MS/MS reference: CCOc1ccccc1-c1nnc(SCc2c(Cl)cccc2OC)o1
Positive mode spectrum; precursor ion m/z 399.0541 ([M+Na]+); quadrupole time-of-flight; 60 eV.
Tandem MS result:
major (30-100%) | 89.0382 [C7H5+]; 125.0159 [C7H6Cl+]
moderate (5-30%) | 91.0524; 129.0290; 151.0157
